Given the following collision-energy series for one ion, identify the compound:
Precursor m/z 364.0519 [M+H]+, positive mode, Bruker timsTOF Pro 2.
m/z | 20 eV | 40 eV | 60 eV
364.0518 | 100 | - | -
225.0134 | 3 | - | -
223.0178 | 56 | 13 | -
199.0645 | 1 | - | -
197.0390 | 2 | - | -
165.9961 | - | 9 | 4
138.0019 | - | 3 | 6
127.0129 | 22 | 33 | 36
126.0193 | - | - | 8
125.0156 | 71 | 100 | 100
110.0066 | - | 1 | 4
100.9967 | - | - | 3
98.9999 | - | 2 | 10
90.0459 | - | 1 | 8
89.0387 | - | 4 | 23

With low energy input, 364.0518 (C16H15ClN3O3S+) is the prominent product ion; with high energy input, 125.0156 (C7H6Cl+) is.
Formula	C16H14ClN3O3S
Smiles	Cn1c(=O)c2cc(C(=O)NCc3ccccc3Cl)sc2n(C)c1=O
